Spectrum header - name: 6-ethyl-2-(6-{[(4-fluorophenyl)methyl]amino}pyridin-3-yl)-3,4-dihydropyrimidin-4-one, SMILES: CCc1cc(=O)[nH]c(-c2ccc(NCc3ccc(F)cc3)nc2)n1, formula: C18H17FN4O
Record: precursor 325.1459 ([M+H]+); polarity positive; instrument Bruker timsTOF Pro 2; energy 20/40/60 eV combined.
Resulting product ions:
Abundant [over 30%]: [109.045 [C7H6F+],325.147 [C18H18FN4O+]]
Less abundant [5 to 30%]: [83.029]
CCS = 181.5
